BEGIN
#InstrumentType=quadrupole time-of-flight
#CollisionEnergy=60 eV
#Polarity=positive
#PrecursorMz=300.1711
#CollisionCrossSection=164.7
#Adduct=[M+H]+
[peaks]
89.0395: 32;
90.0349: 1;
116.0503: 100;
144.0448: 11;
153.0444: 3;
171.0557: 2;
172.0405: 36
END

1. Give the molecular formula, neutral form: C17H21N3O2
2. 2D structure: CN1CCN(C(=O)c2cccc3ccc(O)nc23)CC1(C)C
